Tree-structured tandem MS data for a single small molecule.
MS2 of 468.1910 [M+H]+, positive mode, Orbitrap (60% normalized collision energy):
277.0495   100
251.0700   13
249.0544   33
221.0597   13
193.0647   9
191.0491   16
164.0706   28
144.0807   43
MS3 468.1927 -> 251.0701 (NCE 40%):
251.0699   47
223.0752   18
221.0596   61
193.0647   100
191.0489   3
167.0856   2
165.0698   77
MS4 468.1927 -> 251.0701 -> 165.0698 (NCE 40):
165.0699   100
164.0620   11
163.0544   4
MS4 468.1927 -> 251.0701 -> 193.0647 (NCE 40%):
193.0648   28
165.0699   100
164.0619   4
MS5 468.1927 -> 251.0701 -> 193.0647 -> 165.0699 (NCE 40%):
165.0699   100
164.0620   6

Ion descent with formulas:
C28H26N3O4+ -(C12H15N3O)-> C16H11O3+ -(C2H2O2)-> C14H9O+ -(CO)-> C13H9+
Q: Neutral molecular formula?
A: C28H25N3O4
Q: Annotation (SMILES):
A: CN1C(=O)c2ccccc2C(C(=O)NCCc2c[nH]c3ccccc23)C1c1ccc2c(c1)OCO2
